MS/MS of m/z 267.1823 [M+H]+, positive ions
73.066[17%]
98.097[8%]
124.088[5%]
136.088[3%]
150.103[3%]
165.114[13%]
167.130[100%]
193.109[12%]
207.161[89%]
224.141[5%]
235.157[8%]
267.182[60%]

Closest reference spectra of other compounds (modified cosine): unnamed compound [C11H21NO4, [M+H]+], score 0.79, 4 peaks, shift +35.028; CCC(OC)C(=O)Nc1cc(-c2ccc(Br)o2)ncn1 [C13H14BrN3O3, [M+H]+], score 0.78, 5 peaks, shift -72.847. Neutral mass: 266.1743. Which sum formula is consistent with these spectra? C13H22N4O2. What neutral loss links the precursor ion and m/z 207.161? C2H4O2. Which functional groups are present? amide; methoxy; piperazine; pyrazole. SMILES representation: CCC(OC)C(=O)N1CCN(c2cnn(C)c2)CC1. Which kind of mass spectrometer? Bruker timsTOF Pro 2. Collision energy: 20 eV. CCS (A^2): 165.1.
